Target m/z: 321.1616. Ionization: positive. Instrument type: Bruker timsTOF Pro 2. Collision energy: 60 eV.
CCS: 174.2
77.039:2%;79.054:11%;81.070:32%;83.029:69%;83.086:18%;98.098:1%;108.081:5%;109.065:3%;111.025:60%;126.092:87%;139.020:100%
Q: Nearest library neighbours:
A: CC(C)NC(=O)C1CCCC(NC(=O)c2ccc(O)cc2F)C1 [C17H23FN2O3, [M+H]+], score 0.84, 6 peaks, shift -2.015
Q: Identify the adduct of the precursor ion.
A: [M+H]+
Q: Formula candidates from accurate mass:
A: C19H25ClO2 (0.0 ppm), C17H21FN2O3 (+2.2 ppm), C12H22ClFN6O (+4.9 ppm), C17H21F5 (-6.3 ppm), C25H20 (-6.8 ppm); 35 CHNOPSFCl formulas within 10 ppm
Q: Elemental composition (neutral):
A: C17H21FN2O3
Q: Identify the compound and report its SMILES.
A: O=C(NC1CCCC(C(=O)NC2CC2)C1)c1cc(F)ccc1O
